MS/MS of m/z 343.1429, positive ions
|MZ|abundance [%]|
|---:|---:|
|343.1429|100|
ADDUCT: [M+H]+
CANDIDATE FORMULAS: C17H19ClN6 (-1.0 ppm), C13H26O8S (+2.3 ppm), C13H25F2N2O2PS (+4.0 ppm); 32 CHNOPSFCl formulas within 5 ppm
FORMULA: C17H19ClN6
INSTRUMENT: Orbitrap ID-X
COLLISION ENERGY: NCE 15%
